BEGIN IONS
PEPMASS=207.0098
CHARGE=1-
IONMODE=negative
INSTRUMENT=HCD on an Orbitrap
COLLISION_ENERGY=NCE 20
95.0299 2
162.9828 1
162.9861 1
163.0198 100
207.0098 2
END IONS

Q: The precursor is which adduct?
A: [M-H]-
Q: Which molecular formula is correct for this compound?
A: C10H5FO4
Q: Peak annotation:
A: 163.0198 C9H4FO2-
Q: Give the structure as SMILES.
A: c1(C(=O)O)cc(=O)c2ccc(F)cc2o1
